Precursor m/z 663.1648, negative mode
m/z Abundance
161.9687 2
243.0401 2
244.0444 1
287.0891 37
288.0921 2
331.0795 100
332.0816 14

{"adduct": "[2M-H]-", "formula": "C13H20N2O4S2", "smiles": "CN(CC(=O)O)C1CCCN(S(=O)(=O)c2cccs2)CC1", "instrument": "Bruker timsTOF Pro 2", "collision_energy": "40 eV", "ccs": "249.9"}
